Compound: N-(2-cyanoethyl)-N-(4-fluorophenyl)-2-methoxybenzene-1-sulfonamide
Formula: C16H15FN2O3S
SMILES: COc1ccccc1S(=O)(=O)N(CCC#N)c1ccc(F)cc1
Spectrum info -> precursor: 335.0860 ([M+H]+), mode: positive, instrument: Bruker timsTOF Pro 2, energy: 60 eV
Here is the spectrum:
77.0399	243
91.0553	22
92.0265	22
95.0304	72
96.0381	67
97.0456	64
124.0567	999
